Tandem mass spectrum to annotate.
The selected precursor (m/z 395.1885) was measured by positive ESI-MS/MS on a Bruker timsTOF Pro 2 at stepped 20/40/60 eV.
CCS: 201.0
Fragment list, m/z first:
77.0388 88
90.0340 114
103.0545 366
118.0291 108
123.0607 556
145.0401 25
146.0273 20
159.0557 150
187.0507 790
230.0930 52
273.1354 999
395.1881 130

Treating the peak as [M+H]+ leaves a neutral of 395.1885 - 1.0073 = 394.1812 Da.
Within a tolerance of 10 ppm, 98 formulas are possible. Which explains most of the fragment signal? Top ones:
C15H23FN10S +0.1 ppm, 100%
C19H24F2N4O3 -1.1 ppm, 100%
C22H23FN4O2 +1.8 ppm, 100%
C20H28FN2O3P -2.4 ppm, 100%
C17H24ClFN8 +4.0 ppm, 100%
Both C22H23FN4O2 and C15H23FN10S annotate the same product ions, yet the formula is C22H23FN4O2 (+1.8 ppm, RDBE 13).
How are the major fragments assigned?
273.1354 C14H17N4O2+, loss of C8H7F
187.0507 C10H7N2O2+, loss of C12H17FN2
159.0557 C9H7N2O+, loss of C13H17FN2O
123.0607 C8H8F+, loss of C14H16N4O2
103.0545 C8H7+, loss of C14H17FN4O2
Fragment-to-structure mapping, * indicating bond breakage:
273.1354 *N1CCN(C(=O)c2cccc(-c3nnc(C)o3)c2)CC1
187.0507 *C(=O)c1cccc(-c2nnc(C)o2)c1
159.0557 *c1cccc(-c2nnc(C)o2)c1
123.0607 *C(C)c1cccc(F)c1
Hence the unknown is Cc1nnc(-c2cccc(C(=O)N3CCN(C(C)c4cccc(F)c4)CC3)c2)o1, corresponding to C22H23FN4O2.
